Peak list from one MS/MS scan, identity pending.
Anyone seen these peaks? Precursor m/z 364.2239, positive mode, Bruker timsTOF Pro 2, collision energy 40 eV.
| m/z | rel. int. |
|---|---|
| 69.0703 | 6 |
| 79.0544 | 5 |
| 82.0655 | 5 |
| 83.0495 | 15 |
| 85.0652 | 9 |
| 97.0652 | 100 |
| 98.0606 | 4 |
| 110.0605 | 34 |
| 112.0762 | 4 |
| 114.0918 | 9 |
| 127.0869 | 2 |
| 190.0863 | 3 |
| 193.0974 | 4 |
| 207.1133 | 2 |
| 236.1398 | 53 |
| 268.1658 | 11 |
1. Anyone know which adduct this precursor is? [M+H]+
2. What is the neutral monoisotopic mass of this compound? 363.2158
3. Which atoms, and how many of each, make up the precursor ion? C19H30N3O4+
4. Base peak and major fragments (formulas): 236.1398 C12H18N3O2+; 110.0605 C6H8NO+; 97.0652 C6H9O+
5. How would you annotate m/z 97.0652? C6H9O+
6. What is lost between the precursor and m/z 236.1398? C7H12O2
7. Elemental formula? C19H29N3O4
8. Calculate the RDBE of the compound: 7
9. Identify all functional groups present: amide, methoxy, piperidine
10. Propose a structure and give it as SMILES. COC1(c2nc(C3CCOCC3)no2)CCN(C(=O)C2CC2(C)C)CC1
11. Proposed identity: 1-(2,2-dimethylcyclopropanecarbonyl)-4-methoxy-4-[3-(oxan-4-yl)-1,2,4-oxadiazol-5-yl]piperidine
